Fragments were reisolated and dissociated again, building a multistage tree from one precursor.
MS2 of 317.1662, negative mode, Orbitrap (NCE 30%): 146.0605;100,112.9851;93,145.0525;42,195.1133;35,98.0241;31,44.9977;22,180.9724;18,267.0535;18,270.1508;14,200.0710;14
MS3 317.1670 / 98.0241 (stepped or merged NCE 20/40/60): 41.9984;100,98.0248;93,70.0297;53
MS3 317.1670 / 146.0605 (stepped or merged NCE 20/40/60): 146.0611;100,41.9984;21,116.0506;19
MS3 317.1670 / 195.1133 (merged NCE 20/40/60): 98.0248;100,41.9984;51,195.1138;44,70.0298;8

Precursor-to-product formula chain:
C18H22FN2O2-, minus C14H18FN gives C4H4NO2-
C18H22FN2O2-, minus C9H14FNO gives C9H8NO-
C18H22FN2O2-, minus C8H7F gives C10H15N2O2-
Adduct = [M-H]-
Formula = C18H23FN2O2
Smiles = C1CCC(N2CC(C(=O)NCc3c(C)cccc3F)CC2=O)C1
